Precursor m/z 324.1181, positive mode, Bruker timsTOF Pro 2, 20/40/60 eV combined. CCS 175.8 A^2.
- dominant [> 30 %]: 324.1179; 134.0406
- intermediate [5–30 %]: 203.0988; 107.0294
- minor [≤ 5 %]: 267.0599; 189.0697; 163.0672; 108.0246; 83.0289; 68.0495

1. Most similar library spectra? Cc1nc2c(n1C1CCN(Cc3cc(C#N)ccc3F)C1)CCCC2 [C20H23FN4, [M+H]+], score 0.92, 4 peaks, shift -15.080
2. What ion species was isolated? [M+H]+
3. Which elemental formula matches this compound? C15H18FN3O2S
4. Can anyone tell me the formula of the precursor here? C15H19FN3O2S+
5. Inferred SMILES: N#Cc1ccc(CN2CCC(S(=O)(=O)NC3CC3)C2)c(F)c1
6. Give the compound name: 1-[(4-cyano-2-fluorophenyl)methyl]-N-cyclopropylpyrrolidine-3-sulfonamide
